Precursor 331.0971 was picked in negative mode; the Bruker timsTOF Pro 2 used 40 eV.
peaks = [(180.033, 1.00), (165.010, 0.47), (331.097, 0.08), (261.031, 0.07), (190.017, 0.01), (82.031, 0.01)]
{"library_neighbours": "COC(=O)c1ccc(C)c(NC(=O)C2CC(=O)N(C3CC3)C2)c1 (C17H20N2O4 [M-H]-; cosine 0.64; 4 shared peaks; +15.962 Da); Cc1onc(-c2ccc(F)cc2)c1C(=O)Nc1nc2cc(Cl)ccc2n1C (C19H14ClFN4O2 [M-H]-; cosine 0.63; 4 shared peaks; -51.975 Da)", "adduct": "[M-H]-", "formula": "C16H17ClN4O2", "precursor_ion": "C16H16ClN4O2-", "groups": "amide; lactam; benzene ring; imidazole; aryl chloride", "smiles": "C1CC1N1CC(C(=O)Nc2nc3cc(Cl)ccc3n2C)CC1=O"}
